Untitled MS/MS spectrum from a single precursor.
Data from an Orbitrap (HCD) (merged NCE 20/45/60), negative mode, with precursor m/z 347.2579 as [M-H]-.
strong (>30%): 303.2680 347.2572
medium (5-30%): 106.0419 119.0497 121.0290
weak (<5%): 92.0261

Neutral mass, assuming [M-H]-: 347.2579 + 1.0073 = 348.2652 Da.
A 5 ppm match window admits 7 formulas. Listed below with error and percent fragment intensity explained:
C15H33FN6O2 +0.8 ppm, 18%
C20H38F2S -3.0 ppm, 0%
C20H35F3O +3.4 ppm, 0%
C22H36O3 -3.6 ppm, 100%
C18H32N6O +4.1 ppm, 22%
The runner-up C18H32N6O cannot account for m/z 303.2680, which C22H36O3 explains as C21H35O-.
Taking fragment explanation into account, C22H36O3 ranks highest (-3.6 ppm; RDBE 5).
Working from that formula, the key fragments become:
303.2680 C21H35O-, loss of carbon dioxide (CO2)
121.0290 C7H5O2-, loss of C15H30O
119.0497 C8H7O-, loss of C14H28O2
106.0419 C7H6O-, loss of C15H29O2
92.0261 C6H4O-, loss of C16H31O2
Parts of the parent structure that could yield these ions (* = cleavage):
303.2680 *c1c(O)cccc1CCCCCCCCCCCCCCC
119.0497 *CCc1cccc(O)c1*
106.0419 *Cc1cccc(O)c1*
92.0261 *c1cccc(O)c1*
Confirmed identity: Anacardic acid, C22H36O3, CCCCCCCCCCCCCCCc1cccc(O)c1C(=O)O
Which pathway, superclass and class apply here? Polyketides > Aromatic polyketides > Catechols with side chains
